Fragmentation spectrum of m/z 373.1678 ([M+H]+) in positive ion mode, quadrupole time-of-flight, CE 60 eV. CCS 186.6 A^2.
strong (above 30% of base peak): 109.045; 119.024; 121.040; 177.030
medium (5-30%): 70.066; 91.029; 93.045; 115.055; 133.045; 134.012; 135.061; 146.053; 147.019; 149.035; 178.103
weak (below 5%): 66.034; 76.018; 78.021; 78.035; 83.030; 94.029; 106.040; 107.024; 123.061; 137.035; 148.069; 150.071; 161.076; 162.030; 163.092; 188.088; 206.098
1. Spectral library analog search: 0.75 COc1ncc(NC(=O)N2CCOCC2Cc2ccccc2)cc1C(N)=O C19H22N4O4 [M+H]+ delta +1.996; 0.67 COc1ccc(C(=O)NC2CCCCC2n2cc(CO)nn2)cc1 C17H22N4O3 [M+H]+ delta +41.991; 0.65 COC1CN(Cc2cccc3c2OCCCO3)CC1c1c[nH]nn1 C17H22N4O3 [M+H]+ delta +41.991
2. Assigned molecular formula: C19H21FN4O3
3. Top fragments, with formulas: 177.030 C8H5N2O3+; 135.061 C9H8F+; 134.012 C6H2N2O2+; 121.040 C6H5N2O+; 119.024 C6H3N2O+; 115.055 C9H7+; 109.045 C7H6F+; 91.029 C5H3N2+
4. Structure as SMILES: COc1ncc(NC(=O)N2CCCC2Cc2cccc(F)c2)cc1C(N)=O
